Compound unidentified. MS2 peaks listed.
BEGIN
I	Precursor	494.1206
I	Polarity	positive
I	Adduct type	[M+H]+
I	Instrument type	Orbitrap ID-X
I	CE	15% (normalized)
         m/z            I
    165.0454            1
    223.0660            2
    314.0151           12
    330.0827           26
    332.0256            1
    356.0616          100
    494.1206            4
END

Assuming [M+H]+, subtracting the adduct gives 494.1206 - 1.0073 = 493.1133 Da for the neutral.
210 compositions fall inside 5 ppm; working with C22H24FN3O5S2 (-1.7 ppm; RDBE 12).
Peak-by-peak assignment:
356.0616 C15H18NO5S2+, loss of C7H7FN2
330.0827 C14H20NO4S2+, loss of C8H5FN2O
314.0151 C12H12NO5S2+, loss of C10H13FN2
The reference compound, CCCS(=O)(=O)c1c(S(=O)(=O)CCC)c2ccccn2c1C(=O)NN=Cc1cccc(F)c1, has the formula C22H24FN3O5S2.
